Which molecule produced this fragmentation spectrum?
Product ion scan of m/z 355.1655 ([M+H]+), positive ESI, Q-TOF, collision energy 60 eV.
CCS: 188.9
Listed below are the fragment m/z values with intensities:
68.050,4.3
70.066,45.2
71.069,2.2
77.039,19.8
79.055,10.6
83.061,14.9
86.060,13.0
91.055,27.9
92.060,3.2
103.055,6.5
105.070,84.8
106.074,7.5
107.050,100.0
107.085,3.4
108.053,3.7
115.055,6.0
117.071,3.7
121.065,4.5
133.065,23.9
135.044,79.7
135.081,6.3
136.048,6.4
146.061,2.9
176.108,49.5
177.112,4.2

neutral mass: 354.1580
precursor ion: C20H23N2O4+
fragments: 135.044 C8H7O2+; 107.050 C7H7O+; 105.070 C8H9+
diagnostic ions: 91.055 = benzyl/tropylium; 77.039 = phenyl
formula: C20H22N2O4
groups: carboxylic acid; amide; tertiary amine; benzene ring
smiles: CC(C(=O)NCc1ccc(C(=O)O)cc1)N1CCOc2ccccc2C1
